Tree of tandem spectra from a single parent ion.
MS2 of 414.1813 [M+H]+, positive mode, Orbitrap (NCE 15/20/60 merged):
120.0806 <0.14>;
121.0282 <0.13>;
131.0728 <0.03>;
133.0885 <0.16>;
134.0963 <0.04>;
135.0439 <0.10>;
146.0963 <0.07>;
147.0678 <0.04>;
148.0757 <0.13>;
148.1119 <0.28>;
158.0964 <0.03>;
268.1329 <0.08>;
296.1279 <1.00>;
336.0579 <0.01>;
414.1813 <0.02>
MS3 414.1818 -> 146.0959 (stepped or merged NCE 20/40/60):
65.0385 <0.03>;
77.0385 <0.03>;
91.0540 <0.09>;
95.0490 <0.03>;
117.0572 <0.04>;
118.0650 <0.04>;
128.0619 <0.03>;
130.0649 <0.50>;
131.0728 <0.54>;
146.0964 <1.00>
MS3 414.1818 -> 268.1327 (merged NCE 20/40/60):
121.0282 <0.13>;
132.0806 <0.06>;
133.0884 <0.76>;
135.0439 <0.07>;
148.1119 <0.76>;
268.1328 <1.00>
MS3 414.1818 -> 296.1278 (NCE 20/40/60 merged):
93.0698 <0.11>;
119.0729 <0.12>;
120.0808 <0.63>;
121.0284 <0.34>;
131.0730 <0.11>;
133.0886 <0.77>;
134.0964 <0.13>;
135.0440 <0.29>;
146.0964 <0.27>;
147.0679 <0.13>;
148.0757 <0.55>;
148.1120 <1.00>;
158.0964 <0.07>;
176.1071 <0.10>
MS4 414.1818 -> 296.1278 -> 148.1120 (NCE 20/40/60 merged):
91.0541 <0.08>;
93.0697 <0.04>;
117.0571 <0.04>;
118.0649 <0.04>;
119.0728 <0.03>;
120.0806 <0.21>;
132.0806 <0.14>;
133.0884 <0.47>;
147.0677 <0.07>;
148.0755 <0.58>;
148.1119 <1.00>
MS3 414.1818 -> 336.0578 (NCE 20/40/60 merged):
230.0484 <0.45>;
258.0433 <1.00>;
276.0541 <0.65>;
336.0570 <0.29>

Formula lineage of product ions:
C25H24N3O3+ -(C15H12N2O3)-> C10H12N+
C25H24N3O3+ -(C8H6N2O)-> C17H18NO2+
C25H24N3O3+ -(C7H6N2)-> C18H18NO3+ -(C8H4O3)-> C10H14N+
Formula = C25H23N3O3
Smiles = CCc1cccc(C)c1NC(=O)COc1ccccc1C(=O)Nc1ccc(C#N)cc1
